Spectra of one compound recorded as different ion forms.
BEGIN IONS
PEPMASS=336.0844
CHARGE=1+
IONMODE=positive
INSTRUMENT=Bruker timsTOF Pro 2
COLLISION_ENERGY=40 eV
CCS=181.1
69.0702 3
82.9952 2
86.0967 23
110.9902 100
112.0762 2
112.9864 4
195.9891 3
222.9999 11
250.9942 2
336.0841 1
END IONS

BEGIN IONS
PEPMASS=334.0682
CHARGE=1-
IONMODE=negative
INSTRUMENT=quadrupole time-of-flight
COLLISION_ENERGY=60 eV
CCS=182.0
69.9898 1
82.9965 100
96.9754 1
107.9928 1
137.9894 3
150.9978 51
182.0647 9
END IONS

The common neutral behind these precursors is 335.0771 from 336.0844 as [M+H]+; 335.0755 from 334.0682 as [M-H]-.
- What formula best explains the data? C15H17N3O2S2
- Product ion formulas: from the [M+H]+ precursor, 222.9999 C9H7N2OS2+, 110.9902 C5H3OS+, 86.0967 C5H12N+, 69.0702 C5H9+
- Compound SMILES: CC1CCCN1C(=O)Cc1csc(NC(=O)c2cccs2)n1
